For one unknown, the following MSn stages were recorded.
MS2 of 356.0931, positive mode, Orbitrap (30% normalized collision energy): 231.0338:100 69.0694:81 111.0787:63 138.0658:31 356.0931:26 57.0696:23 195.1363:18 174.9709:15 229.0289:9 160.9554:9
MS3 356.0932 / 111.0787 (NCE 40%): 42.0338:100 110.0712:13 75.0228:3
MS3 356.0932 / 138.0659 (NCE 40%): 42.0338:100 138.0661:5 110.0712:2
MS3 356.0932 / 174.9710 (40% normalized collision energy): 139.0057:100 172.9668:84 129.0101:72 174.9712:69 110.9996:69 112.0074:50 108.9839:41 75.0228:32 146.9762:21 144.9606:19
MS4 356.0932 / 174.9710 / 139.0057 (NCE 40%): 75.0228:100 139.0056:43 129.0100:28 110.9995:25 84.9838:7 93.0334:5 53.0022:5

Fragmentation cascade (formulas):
C16H20Cl2N3O2+, minus C11H11Cl2O2 gives C5H9N3+
C16H20Cl2N3O2+, minus C10H12Cl2O gives C6H8N3O+
C16H20Cl2N3O2+, minus C9H15N3O gives C7H5Cl2O+
Precursor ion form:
[M+H]+
Empirical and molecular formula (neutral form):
C16H19Cl2N3O2
Resolved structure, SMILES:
Cc1nc(C)n(C(Oc2ccc(Cl)cc2Cl)C(=O)C(C)(C)C)n1
